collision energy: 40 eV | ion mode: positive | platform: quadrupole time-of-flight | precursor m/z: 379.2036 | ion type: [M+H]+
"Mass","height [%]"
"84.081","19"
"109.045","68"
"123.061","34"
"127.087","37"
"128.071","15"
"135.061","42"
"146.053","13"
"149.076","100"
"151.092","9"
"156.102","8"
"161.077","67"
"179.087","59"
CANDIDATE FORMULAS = C20H27FN2O4 (+2.2 ppm), C23H26N2O3 (+5.2 ppm), C10H29Cl2FN10 (+6.7 ppm); 60 CHNOPSFCl formulas within 10 ppm
FORMULA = C20H27FN2O4
PRECURSOR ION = C20H28FN2O4+
SMILES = CCOC(=O)N1CCC(NC(=O)C2(c3cccc(F)c3)CCOCC2)CC1
